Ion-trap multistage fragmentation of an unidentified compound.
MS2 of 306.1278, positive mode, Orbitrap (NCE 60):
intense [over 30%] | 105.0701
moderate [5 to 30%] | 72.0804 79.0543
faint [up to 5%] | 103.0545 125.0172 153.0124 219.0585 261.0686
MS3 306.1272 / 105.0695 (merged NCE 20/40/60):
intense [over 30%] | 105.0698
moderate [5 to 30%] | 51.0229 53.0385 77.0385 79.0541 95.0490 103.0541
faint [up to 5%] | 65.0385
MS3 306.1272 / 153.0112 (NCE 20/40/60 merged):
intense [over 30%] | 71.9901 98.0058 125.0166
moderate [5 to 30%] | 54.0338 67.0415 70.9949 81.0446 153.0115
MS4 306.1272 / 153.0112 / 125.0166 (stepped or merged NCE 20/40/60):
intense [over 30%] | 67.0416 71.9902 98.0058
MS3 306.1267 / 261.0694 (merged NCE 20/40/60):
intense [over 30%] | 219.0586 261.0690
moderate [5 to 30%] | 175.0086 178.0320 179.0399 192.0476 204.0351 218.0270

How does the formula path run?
C15H20N3O2S+, minus C7H11N3O2S gives C8H9+
C15H20N3O2S+, minus C9H15NO gives C6H5N2OS+, minus CO gives C5H5N2S+
C15H20N3O2S+, minus C2H7N gives C13H13N2O2S+
{"adduct": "[M+H]+", "formula": "C15H19N3O2S", "smiles": "CNC(=O)Cn1c(CO)cnc1SCc1ccccc1C"}
